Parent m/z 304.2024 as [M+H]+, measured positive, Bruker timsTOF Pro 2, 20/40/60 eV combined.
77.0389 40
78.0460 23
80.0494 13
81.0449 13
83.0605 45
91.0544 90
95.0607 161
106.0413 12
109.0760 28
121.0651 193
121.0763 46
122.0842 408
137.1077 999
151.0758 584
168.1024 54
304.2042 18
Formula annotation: C17H25N3O2. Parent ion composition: C17H26N3O2+. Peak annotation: 151.0758 C9H11O2+, 137.1077 C8H13N2+, 122.0842 C7H10N2+. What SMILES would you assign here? COc1ccc(OC)c(CNCc2c[nH]nc2C(C)(C)C)c1.
